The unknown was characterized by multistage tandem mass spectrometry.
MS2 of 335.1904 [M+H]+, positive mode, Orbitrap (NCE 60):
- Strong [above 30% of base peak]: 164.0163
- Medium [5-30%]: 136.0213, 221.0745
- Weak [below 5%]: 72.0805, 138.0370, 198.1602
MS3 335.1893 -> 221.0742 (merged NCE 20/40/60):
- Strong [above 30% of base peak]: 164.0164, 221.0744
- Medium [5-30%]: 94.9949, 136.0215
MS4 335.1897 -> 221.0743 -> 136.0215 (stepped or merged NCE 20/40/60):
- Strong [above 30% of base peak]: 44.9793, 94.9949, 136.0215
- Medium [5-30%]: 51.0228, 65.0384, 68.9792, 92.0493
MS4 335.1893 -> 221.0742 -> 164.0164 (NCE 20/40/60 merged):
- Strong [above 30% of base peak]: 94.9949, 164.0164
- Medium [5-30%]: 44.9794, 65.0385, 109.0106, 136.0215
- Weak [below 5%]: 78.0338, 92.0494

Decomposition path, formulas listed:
C17H27N4OS+ -(C6H14N2)-> C11H13N2OS+ -(C4H7NO)-> C7H6NS+
C17H27N4OS+ -(C6H14N2)-> C11H13N2OS+ -(C3H7N)-> C8H6NOS+
1. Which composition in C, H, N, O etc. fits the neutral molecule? C17H26N4OS
2. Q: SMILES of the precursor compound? CCN1CCN(CCCNC(=O)c2cc3sccc3n2C)CC1
